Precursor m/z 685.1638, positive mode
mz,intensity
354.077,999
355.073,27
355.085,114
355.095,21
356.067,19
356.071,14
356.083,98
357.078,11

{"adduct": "[2M+Na]+", "formula": "C17H17NO4S", "instrument": "Bruker timsTOF Pro 2", "collision_energy": "20 eV", "ccs": "246.4"}
